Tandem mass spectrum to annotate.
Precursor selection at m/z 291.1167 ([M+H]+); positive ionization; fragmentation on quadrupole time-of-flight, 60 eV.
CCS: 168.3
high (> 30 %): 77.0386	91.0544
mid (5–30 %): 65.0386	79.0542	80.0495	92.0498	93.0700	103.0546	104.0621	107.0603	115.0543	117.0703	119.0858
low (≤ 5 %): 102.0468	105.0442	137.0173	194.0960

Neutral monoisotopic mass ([M+H]+): 291.1167 - 1.0073 = 290.1094 Da
37 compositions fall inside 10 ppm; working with C15H18N2O2S (+1.8 ppm; RDBE 8).
Breaking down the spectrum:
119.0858 C9H11+, loss of C6H8N2O2S
117.0703 C9H9+, loss of C6H10N2O2S
104.0621 C8H8+, loss of C7H11N2O2S
103.0546 C8H7+, loss of C7H12N2O2S
77.0386 C6H5+, loss of C9H14N2O2S; phenyl
Parts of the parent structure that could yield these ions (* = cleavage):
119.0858 *c1cc(C)c(C)cc1C
117.0703 *c1cc(C)c(C)cc1C
Result: 2,4,5-trimethyl-N-[(pyridin-2-yl)methyl]benzene-1-sulfonamide | C15H18N2O2S | Cc1cc(C)c(S(=O)(=O)NCc2ccccn2)cc1C
Other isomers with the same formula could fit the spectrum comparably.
